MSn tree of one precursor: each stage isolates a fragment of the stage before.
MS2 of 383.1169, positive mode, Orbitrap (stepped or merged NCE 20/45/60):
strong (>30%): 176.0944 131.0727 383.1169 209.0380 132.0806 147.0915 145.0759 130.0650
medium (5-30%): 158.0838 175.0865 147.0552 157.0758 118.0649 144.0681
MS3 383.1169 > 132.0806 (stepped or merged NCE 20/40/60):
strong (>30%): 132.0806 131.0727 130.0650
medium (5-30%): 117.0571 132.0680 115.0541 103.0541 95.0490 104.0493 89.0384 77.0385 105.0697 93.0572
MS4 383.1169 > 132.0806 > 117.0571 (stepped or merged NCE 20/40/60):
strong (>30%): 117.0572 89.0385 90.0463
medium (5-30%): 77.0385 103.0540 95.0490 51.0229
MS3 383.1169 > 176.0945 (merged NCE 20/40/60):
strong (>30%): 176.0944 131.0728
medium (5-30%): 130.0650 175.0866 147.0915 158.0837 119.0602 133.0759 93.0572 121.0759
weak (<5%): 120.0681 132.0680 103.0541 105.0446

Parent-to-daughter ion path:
C19H19N4O3S+ -(C10H9N3O3S)-> C9H10N+ -(CH3)-> C8H7N+
C19H19N4O3S+ -(C9H7N2O2S)-> C10H12N2O+
Adduct	[M+H]+
Formula	C19H18N4O3S
Smiles	O=C1CCCc2cc(NS(=O)(=O)c3cnn(-c4ccccc4)c3)ccc2N1
